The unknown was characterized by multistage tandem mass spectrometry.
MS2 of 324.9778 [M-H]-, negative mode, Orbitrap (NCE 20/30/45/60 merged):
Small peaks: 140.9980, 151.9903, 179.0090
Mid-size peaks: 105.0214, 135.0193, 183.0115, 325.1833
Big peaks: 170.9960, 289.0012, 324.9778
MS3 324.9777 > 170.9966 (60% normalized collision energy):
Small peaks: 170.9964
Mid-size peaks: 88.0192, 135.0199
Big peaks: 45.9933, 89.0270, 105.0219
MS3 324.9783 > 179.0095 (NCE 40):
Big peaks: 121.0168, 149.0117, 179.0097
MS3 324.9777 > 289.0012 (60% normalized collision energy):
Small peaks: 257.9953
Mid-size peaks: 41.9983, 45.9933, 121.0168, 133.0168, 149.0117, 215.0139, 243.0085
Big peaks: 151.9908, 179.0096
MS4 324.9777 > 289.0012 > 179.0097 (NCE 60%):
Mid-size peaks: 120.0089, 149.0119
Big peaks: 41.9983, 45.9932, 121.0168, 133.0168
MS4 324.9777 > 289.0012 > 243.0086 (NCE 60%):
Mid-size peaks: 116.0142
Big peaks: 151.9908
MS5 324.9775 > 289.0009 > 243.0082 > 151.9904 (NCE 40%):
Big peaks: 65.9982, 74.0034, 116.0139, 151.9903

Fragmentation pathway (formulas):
C13H7Cl2N2O4- -(C7H3ClO2)-> C6H4ClN2O2-
C13H7Cl2N2O4- -(ClH)-> C13H6ClN2O4- -(NO2)-> C13H6ClNO2- -(C6H3O)-> C7H3ClNO-
Q: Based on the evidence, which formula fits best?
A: C13H8Cl2N2O4
Q: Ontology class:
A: Benzenoids > Benzene and substituted derivatives > Anilides
Q: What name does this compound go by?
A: niclosamide
Q: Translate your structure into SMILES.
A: O=C(Nc1ccc([N+](=O)[O-])cc1Cl)c1cc(Cl)ccc1O
